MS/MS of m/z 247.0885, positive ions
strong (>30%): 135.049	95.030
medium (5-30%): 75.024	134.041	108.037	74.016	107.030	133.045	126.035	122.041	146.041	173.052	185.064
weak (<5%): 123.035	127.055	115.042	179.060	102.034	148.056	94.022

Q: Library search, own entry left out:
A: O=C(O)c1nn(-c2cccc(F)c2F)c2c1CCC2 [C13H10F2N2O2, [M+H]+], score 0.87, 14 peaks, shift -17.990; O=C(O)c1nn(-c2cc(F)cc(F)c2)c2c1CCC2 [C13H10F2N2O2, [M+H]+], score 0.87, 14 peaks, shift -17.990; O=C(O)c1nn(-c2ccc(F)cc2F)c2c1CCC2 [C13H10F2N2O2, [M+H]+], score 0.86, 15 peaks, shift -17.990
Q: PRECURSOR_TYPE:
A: [M+H]+
Q: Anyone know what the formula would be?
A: C13H11FN2O2
Q: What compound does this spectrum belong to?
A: 1-(2-fluorophenyl)-1H,4H,5H,6H-cyclopenta[c]pyrazole-3-carboxylic acid
Q: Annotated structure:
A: O=C(O)c1nn(-c2ccccc2F)c2c1CCC2
Q: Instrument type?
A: Bruker timsTOF Pro 2
Q: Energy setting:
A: 60 eV
Q: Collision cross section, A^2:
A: 150.7
